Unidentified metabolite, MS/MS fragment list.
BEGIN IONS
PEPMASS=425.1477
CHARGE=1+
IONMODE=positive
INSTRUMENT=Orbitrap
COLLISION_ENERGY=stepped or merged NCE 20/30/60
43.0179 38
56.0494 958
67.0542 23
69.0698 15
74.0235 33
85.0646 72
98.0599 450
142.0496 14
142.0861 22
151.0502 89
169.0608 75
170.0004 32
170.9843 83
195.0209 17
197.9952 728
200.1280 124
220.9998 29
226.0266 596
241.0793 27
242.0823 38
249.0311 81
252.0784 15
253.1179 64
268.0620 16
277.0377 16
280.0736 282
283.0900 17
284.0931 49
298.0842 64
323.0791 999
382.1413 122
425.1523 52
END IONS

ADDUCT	[M+H]+
FORMULA	C20H25ClN2O6
SMILES	CCOc1cc(C2NC(=O)N(C)C(C)=C2C(=O)OCC2CCCO2)cc(Cl)c1O
